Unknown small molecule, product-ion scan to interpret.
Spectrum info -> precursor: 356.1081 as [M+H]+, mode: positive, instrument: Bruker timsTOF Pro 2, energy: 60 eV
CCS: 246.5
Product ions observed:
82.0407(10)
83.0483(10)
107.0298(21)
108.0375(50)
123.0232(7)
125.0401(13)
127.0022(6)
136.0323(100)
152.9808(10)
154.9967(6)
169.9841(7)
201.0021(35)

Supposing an [M+H]+ ion, M works out to 356.1081 - 1.0073 = 355.1008 Da.
Accurate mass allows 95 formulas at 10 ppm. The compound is C15H18FN3O4S (+1.7 ppm, 8 rings plus double bonds).
Fragment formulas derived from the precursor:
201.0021 C8H6FO3S+, loss of C7H13N3O
152.9808 C7H2FOS+, loss of C8H17N3O3
125.0401 C7H6FO+, loss of C8H13N3O3S
108.0375 C7H5F+, loss of C8H14N3O4S
107.0298 C7H4F+, loss of C8H15N3O4S
Everything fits Cc1c(F)cc(C(=O)O)cc1S(=O)(=O)Nc1cnn(C(C)(C)C)c1, a C15H18FN3O4S molecule.
